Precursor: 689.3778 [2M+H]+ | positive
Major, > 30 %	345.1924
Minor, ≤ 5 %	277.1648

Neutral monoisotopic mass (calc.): 344.1848. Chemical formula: C18H24N4O3. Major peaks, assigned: 345.1924 C18H25N4O3+. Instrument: Bruker timsTOF Pro 2. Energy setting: 40 eV. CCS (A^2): 258.0.
